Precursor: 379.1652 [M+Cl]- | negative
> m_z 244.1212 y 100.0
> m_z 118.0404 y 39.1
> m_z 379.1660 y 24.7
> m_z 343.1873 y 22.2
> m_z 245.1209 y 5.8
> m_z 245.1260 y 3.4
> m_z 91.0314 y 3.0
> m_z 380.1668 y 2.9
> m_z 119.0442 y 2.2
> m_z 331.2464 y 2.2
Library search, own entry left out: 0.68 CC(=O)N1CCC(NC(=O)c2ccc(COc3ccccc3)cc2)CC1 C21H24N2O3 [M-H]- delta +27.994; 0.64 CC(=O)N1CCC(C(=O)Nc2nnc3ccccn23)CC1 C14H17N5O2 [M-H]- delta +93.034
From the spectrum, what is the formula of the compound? C17H24N6O2
What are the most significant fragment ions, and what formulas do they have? 343.1873 C17H23N6O2-; 244.1212 C12H14N5O-; 118.0404 C6H4N3-
What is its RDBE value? 9
Proposed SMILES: CC(C)(C)NC(=O)N1CCC(NC(=O)c2ccc3nncn3c2)CC1
Instrument: Bruker timsTOF Pro 2
Collision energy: stepped 20/40/60 eV
Collision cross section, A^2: 192.1
